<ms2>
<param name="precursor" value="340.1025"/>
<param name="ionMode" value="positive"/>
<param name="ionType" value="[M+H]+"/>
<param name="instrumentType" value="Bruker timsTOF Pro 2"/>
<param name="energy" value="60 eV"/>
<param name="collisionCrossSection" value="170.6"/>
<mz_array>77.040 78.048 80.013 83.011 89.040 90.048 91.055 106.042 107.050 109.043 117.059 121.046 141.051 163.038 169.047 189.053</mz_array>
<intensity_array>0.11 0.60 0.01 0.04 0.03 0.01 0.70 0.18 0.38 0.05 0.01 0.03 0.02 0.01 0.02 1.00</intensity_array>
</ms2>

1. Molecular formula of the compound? C14H12F3N5O2
2. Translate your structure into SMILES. c1nn(C)c2nnn(Cc3cccc(OCC(F)(F)F)c3)c(=O)c12
3. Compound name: 7-methyl-3-{[3-(2,2,2-trifluoroethoxy)phenyl]methyl}-3H,4H,7H-pyrazolo[3,4-d][1,2,3]triazin-4-one
